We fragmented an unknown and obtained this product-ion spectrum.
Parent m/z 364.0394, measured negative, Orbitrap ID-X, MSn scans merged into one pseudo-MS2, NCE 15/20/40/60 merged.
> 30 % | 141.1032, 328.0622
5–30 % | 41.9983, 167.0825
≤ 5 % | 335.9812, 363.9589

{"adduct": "[M+Cl]-", "formula": "C14H17Cl2N3O2", "smiles": "Clc1ccc(NC(=O)NNC(=O)C2CCCCC2)cc1Cl"}
